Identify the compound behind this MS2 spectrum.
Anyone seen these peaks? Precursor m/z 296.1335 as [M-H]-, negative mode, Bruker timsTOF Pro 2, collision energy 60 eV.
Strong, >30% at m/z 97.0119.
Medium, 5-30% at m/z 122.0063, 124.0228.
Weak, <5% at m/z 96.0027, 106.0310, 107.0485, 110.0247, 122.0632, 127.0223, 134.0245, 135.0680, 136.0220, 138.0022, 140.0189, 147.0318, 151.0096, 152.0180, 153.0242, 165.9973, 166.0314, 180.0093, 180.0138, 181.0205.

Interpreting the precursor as [M-H]- gives M = 296.1335 + 1.0073, i.e. 297.1408 Da.
Mass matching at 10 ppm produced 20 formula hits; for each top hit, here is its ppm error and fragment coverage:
C10H18F3N5O2 -1.6 ppm, 92%
C15H23NO3S +3.1 ppm, 97%
C12H21F2NO5 +6.7 ppm, 91%
Under C15H23NO3S, m/z 138.0022 reads as C6H4NOS-; under C10H18F3N5O2 it has no valid formula.
Highest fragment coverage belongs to C15H23NO3S, which deviates by +3.1 ppm and has RDBE 5.
Product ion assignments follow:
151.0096 C7H5NOS-, loss of C8H17O2
124.0228 C6H6NS-, loss of C9H16O3
122.0063 C6H4NS-, loss of C9H18O3
97.0119 C5H5S-, loss of C10H17NO3
96.0027 C5H4S-, loss of C10H18NO3
The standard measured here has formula C15H23NO3S and structure CCOC1CC(CO)(NC(=O)c2cscc2C)C1(C)C.
